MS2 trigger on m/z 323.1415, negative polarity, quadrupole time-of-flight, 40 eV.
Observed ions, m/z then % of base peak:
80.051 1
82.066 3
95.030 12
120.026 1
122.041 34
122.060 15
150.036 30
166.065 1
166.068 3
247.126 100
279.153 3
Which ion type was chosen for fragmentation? [M-H]-. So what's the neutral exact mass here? 324.1485. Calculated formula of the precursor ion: C16H20FN2O4-. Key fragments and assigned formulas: 247.126 C14H16FN2O-; 150.036 C8H5FNO-; 122.041 C7H5FN-. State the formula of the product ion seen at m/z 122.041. C7H5FN-. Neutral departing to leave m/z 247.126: C2H4O3. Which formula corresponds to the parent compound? C16H21FN2O4. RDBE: 7. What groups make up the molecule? carboxylic acid; amide; methoxy; tertiary amine; benzene ring; pyrrolidine; aryl fluoride. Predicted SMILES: COCC1(C(=O)O)CCCN1CC(=O)NCc1ccc(F)cc1.
